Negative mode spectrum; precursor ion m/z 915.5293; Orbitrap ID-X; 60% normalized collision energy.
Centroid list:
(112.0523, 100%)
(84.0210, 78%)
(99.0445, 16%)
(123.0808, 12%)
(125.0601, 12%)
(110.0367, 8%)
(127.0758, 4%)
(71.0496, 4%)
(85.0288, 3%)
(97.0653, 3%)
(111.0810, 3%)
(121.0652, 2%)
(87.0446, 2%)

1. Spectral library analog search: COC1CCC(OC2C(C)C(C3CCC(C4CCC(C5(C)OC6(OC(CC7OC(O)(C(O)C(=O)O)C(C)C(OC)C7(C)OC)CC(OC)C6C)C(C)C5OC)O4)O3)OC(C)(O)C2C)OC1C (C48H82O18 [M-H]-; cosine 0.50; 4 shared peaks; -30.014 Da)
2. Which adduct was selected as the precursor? [M-H]-
3. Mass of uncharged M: 916.5396
4. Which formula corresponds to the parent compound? C47H80O17
5. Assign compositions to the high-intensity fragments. 127.0758 C7H11O2-; 125.0601 C7H9O2-; 123.0808 C8H11O-; 112.0523 C6H8O2-; 99.0445 C5H7O2-; 85.0288 C4H5O2-; 84.0210 C4H4O2-; 71.0496 C4H7O-
6. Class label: Organic oxygen compounds > Organooxygen compounds
7. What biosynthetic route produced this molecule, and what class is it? Polyketides > Polyethers > Polyether ionophores
8. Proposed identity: Maduramicin
9. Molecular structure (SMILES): COC1CC(OC2CC(C3OC(C)(O)C(C)CC3C)OC2C2(C)CCC(C3(C)CCC4(CC(O)C(C)C(C(C)C5OC(O)(CC(=O)O)C(C)C(OC)C5OC)O4)O3)O2)OC(C)C1OC
10. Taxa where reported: Actinomadura yumaensis
